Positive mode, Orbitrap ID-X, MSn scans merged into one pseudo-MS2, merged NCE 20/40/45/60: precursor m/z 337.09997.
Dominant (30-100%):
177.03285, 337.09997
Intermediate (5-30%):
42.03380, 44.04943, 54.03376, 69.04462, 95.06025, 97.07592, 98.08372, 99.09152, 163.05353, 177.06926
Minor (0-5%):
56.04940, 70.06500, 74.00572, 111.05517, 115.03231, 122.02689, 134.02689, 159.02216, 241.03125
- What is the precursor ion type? [M+H]+
- State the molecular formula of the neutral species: C11H20N4O4S2
- Suggested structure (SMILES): Cc1nc(S(=O)(=O)N2CCCN(S(C)(=O)=O)CC2)cn1C
